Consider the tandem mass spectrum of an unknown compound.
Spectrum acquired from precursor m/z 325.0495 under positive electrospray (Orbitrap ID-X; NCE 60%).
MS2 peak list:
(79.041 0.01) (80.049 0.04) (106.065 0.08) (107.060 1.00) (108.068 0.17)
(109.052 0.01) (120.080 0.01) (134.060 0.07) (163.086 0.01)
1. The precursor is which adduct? [M+H]+
2. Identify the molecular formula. C15H14Cl2N2O2
3. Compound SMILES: C(=O)(NCc1ccncc1)C(C)Oc1ccc(Cl)cc1Cl
